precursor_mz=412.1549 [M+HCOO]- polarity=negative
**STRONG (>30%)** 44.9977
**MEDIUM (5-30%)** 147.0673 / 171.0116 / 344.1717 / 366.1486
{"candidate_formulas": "C17H25N3O4S (+0.3 ppm), C10H19F6N7O (+3.2 ppm), C19H27Cl2N3 (-4.1 ppm); 36 CHNOPSFCl formulas within 5 ppm", "formula": "C17H25N3O4S", "fragments": "366.1486 C17H24N3O4S-, 171.0116 C7H7O3S-", "smiles": "COc1ccc(S(=O)(=O)N2CC(NC(=O)N3CCC(C)CC3)C2)cc1", "instrument": "Orbitrap ID-X", "collision_energy": "NCE 15/20/60 merged"}
